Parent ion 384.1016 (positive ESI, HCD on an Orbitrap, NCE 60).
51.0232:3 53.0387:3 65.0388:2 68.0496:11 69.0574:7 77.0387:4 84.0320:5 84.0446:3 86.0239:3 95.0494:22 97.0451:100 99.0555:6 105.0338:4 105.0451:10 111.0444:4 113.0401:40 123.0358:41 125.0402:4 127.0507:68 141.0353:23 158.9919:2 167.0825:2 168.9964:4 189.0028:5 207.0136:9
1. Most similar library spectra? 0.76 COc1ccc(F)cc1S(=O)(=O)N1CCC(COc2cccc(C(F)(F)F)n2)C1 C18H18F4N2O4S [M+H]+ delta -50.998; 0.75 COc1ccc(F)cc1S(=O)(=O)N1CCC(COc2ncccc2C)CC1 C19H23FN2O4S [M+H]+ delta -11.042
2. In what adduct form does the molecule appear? [M+H]+
3. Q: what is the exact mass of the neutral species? 383.0951
4. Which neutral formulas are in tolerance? C11H16ClF6N5O (-1.1 ppm), C16H18FN3O5S (-2.1 ppm), C16H15F6NO3 (-3.4 ppm), C17H22NO5PS (-3.4 ppm); 72 CHNOPSFCl formulas within 5 ppm
5. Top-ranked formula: C16H18FN3O5S
6. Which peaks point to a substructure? 77.0387 = phenyl
7. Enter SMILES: COc1cncc(OC2CCN(S(=O)(=O)c3cc(F)ccc3OC)C2)n1
